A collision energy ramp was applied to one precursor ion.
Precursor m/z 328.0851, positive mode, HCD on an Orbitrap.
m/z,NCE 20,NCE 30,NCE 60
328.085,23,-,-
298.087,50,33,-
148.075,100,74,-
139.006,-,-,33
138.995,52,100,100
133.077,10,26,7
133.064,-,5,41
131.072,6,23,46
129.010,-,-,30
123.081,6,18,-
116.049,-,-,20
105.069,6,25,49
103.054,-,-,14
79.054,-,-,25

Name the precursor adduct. [M+H]+
Assigned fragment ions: 138.995 C7H4ClO+; 133.077 C8H9N2+; 105.069 C8H9+; 103.054 C8H7+; 79.054 C6H7+
Which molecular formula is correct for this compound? C17H14ClN3O2
Annotated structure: Cc1ccc(-c2nonc2NC(=O)c2cccc(Cl)c2)cc1C
